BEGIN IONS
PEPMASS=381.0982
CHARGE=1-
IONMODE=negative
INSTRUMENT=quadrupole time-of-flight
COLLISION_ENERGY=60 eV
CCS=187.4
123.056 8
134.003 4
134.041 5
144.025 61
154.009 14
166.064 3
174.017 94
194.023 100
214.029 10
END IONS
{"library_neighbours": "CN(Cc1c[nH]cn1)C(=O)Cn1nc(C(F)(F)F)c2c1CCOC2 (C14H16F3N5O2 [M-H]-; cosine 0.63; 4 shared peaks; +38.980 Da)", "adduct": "[M-H]-", "formula": "C17H14F4N4O2", "precursor_ion": "C17H13F4N4O2-", "smiles": "O=C(NC(c1c[nH]c2cccc(F)c12)C(F)(F)F)c1cn2c(n1)COCC2"}
